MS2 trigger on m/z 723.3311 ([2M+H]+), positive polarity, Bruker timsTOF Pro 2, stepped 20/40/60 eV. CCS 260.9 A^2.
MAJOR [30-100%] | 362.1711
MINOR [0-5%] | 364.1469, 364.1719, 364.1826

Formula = C16H25F2N3O2S
Precursor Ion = C32H51F4N6O4S2+
Rdbe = 5
